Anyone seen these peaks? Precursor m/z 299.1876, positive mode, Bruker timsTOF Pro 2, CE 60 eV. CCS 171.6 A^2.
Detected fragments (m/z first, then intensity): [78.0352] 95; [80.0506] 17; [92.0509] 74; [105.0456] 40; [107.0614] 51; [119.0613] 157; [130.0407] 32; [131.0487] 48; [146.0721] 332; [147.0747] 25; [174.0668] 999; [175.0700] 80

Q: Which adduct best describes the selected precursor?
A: [M+H]+
Q: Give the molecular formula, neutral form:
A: C17H22N4O
Q: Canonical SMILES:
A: Cc1cc(C)n2ncc(C(=O)N3CCC4(CCC4)CC3)c2n1
